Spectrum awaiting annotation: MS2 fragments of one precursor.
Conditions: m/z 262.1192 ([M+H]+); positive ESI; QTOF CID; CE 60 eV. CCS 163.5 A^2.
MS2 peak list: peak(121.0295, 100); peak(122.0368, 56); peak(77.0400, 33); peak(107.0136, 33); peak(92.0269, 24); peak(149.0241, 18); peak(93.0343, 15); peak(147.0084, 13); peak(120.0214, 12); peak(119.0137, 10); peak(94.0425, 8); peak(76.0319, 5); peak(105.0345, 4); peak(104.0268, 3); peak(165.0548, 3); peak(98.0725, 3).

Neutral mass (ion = [M+H]+): 262.1192 - 1.0073 = 261.1119 Da.
How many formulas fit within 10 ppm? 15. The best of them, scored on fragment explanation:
C8H18F3N3OS -1.3 ppm, 94%
C10H16FN3O4 -2.1 ppm, 99%
C13H15N3O3 +2.2 ppm, 100%
C8H16ClN7O +5.5 ppm, 99%
C7H16N7O2P +6.2 ppm, 97%
In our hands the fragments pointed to C13H15N3O3: +2.2 ppm, RDBE 8.
Product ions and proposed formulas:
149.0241 C8H5O3+, loss of C5H11N3
147.0084 C8H3O3+, loss of C5H13N3
122.0368 C5H4N3O+, loss of C8H12O2
121.0295 C7H5O2+, loss of C6H11N3O
119.0137 C7H3O2+, loss of C6H13N3O
105.0345 C7H5O+, loss of C6H11N3O2; benzoyl
93.0343 C6H5O+, loss of C7H11N3O2
77.0400 C6H5+, loss of C7H11N3O3; phenyl
76.0319 C6H4+, loss of C7H12N3O3
The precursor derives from 2,3-dimethoxy-N-(1-methyl-1H-pyrazol-4-yl)benzamide (C13H15N3O3), SMILES COc1cccc(C(=O)Nc2cnn(C)c2)c1OC.
